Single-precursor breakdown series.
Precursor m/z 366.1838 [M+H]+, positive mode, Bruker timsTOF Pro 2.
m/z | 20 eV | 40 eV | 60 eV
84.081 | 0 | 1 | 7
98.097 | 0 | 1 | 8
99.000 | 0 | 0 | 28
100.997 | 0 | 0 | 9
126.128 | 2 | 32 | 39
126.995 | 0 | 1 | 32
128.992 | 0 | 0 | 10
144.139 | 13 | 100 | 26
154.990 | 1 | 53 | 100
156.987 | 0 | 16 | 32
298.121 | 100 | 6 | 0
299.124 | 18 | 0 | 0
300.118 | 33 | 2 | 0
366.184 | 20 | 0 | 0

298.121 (C15H21ClNO3+) rules the low-energy spectrum, and 154.990 (C7H4ClO2+) rules the high-energy one.
Formula: C20H28ClNO3
Smiles: CCCC1(CO)CCN(C(=O)c2cc(Cl)ccc2OC2CCCC2)C1
